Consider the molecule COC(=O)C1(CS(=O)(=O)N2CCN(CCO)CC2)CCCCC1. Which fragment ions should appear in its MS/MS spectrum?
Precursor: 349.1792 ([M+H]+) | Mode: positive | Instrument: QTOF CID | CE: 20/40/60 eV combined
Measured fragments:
# mz,relative abundance [%]
93.0711,2
95.0867,47
99.0931,8
123.0814,3
127.0876,2
129.1032,4
131.1191,9
219.0698,11
225.1970,3
289.1591,17
317.1539,6
349.1800,100
Ion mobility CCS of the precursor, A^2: 182.3
